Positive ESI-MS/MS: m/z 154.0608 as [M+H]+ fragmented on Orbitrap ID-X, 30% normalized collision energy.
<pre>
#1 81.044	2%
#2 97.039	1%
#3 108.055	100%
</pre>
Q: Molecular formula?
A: C6H7N3O2
Q: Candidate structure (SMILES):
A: O=C(O)CNc1ncccn1
